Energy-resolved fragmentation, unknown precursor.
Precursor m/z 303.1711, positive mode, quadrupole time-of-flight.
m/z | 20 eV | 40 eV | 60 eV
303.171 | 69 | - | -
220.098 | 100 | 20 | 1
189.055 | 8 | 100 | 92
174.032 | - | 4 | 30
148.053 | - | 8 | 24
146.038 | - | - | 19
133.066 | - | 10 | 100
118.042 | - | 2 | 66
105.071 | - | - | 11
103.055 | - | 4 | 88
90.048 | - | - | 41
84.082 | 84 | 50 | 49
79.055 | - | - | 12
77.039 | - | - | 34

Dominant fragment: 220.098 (C12H14NO3+) at low energy, 133.066 (C9H9O+) at high energy.
1. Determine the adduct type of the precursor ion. [M+H]+
2. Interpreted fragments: 220.098 C12H14NO3+, 189.055 C11H9O3+, 148.053 C9H8O2+, 146.038 C9H6O2+, 133.066 C9H9O+, 118.042 C8H6O+, 105.071 C8H9+, 103.055 C8H7+
3. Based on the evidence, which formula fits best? C17H22N2O3
4. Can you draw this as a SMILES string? COc1cccc2c(C)c(C(=O)N(C)C3CCNCC3)oc12
